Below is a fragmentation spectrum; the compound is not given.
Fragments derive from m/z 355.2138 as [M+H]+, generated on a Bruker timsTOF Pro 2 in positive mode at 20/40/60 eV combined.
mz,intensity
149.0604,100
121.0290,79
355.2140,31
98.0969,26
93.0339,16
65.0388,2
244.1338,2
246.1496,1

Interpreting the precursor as [M+H]+ gives M = 355.2138 - 1.0073, i.e. 354.2065 Da.
Formula: C20H26N4O2, +2.7 ppm, RDBE 10 (one of 37 candidates at 10 ppm).
Product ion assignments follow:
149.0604 C9H9O2+, loss of C11H18N4
121.0290 C7H5O2+, loss of C13H22N4
98.0969 C6H12N+, loss of C14H15N3O2
93.0339 C6H5O+, loss of C14H22N4O
Fragment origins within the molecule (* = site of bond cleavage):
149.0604 *C(=O)c1ccc(OCC)cc1
121.0290 *Oc1ccc(C(*)=O)cc1
98.0969 *C1CCCNCC1
93.0339 *Oc1ccc(*)cc1
The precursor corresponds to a C20H26N4O2 species with structure CCOc1ccc(C(=O)N(Cc2cncnc2)C2CCCNCC2)cc1.
